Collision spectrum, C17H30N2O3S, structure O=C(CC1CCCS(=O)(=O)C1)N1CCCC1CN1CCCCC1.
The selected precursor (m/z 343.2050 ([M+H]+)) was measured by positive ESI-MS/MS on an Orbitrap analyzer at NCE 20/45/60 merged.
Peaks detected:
81.070,0.04[C6H9+] 84.081,0.36[C5H10N+] 125.084,0.04[C7H11NO+] 138.092,0.04[C8H12NO+] 147.048,0.09[C6H11O2S+] 150.092,0.05[C9H12NO+] 164.107,0.12[C10H14NO+] 165.115,0.04[C10H15NO+] 178.123,0.08[C11H16NO+] 192.139,0.06[C12H18NO+] 258.116,1.00[C12H20NO3S+] 343.204,0.72[C17H31N2O3S+]
